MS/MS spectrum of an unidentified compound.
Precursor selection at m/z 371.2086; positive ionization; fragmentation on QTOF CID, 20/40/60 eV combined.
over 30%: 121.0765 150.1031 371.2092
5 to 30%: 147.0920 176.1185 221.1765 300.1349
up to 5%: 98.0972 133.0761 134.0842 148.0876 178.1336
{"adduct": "[M+H]+", "fragments": "300.1349 C16H18N3O3+; 221.1765 C12H21N4+; 176.1185 C10H14N3+; 150.1031 C8H12N3+; 121.0765 C7H9N2+", "formula": "C20H26N4O3", "smiles": "CCN1CCN(c2cc(CNC(=O)c3cc(OC)ccc3O)ccn2)CC1"}
